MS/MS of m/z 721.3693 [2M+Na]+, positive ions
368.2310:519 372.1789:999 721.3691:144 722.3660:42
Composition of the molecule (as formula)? C19H27NO5. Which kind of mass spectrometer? Bruker timsTOF Pro 2. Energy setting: 20 eV. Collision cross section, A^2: 268.0.
